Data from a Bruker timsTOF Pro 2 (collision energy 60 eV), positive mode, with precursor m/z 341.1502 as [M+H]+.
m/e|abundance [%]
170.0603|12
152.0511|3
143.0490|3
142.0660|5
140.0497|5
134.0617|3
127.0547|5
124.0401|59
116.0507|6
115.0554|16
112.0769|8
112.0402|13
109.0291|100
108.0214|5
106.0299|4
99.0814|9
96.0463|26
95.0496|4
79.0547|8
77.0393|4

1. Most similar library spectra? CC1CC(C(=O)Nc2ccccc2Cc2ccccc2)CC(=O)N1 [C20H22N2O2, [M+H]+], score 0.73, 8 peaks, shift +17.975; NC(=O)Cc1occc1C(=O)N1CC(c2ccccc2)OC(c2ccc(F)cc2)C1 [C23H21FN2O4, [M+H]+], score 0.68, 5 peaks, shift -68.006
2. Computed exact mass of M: 340.1423
3. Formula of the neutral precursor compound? C19H20N2O4
4. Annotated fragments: 170.0603 C11H8NO+, 124.0401 C6H6NO2+, 112.0402 C5H6NO2+, 109.0291 C6H5O2+, 96.0463 C5H6NO+
5. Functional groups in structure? amide; nitrile; benzene ring; furan
6. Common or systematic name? 3-[(3-cyanophenoxy)methyl]-N-[1-(oxolan-2-yl)ethyl]furan-2-carboxamide
7. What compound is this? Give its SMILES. CC(NC(=O)c1occc1COc1cccc(C#N)c1)C1CCCO1
